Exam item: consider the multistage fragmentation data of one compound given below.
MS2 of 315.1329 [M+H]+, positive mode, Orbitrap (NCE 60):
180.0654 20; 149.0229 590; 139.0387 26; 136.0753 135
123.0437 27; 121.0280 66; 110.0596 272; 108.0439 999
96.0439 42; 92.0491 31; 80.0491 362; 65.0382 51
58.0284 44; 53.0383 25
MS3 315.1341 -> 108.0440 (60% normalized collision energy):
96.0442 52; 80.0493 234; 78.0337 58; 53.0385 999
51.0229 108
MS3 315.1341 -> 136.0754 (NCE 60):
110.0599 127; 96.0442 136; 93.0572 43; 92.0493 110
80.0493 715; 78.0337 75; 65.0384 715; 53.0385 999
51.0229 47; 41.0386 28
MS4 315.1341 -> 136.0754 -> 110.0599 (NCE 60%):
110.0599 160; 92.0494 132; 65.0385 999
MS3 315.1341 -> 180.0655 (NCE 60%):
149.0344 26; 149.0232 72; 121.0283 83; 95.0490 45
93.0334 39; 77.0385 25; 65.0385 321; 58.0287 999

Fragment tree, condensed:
C17H19N2O4+ -(C11H13NO3)-> C6H6NO+
C17H19N2O4+ -(C9H9NO3)-> C8H10NO+ -(C2H2)-> C6H8NO+
C17H19N2O4+ -(C8H9NO)-> C9H10NO3+
FORMULA: C17H18N2O4
SMILES: CCOc1ncccc1CN(C)C(=O)c1ccc2c(c1)OCO2
NAME: N-[(2-ETHOXYPYRIDIN-3-YL)METHYL]-N-METHYL-2H-1,3-BENZODIOXOLE-5-CARBOXAMIDE
